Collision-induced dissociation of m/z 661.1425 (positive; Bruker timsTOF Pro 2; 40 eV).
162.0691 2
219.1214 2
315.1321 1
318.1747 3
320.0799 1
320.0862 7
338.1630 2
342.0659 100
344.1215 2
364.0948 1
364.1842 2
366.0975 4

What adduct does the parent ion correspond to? [2M+Na]+. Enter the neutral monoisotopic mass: 319.0768. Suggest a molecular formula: C15H11F2N3O3. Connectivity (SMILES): O=C(OCCn1nc2ccccn2c1=O)c1ccc(F)c(F)c1.
